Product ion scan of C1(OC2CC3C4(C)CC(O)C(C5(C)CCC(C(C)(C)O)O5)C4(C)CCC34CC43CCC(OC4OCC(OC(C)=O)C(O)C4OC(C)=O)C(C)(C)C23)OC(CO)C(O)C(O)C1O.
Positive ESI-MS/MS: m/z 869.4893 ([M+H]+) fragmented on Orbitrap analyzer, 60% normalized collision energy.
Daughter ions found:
DOMINANT, over 30%: [97.028 [C5H5O2+]]
INTERMEDIATE, 5 to 30%: [69.033 [C4H5O+], 71.049 [C4H7O+], 85.065 [C5H9O+], 107.085 [C8H11+], 125.096 [C8H13O+]]
MINOR, up to 5%: [55.054 [C4H7+], 67.054 [C5H7+], 97.101 [C7H13+], 139.039 [C7H7O3+], 143.107 [C8H15O2+]]
